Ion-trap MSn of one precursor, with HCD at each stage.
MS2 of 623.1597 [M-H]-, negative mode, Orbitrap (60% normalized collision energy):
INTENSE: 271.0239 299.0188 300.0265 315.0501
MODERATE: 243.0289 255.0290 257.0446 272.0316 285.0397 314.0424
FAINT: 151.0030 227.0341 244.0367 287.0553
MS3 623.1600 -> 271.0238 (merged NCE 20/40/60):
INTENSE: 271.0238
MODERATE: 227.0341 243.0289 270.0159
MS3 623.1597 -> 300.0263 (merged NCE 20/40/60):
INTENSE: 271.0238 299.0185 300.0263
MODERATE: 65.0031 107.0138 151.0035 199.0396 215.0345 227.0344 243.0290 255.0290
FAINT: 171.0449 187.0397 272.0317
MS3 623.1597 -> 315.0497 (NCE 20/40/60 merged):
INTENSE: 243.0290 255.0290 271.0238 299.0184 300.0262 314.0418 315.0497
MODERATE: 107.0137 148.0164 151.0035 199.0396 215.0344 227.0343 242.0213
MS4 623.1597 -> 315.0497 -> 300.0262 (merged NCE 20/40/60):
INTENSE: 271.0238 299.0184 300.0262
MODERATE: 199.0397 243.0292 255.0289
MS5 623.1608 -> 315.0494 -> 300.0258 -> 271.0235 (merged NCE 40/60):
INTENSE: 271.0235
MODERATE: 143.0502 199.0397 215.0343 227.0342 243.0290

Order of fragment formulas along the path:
C28H31O16- -(C14H24O10)-> C14H7O6-
C28H31O16- -(C13H23O9)-> C15H8O7-
C28H31O16- -(C12H20O9)-> C16H11O7- -(CH3)-> C15H8O7- -(CHO)-> C14H7O6-
From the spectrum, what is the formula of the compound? C28H32O16. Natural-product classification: Shikimates and Phenylpropanoids > Flavonoids. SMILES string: c1c(O)cc2oc(-c3ccc(O)c(OC)c3)c(OC3OC(COC4OC(C)C(O)C(O)C4O)C(O)C(O)C3O)c(=O)c2c1O.
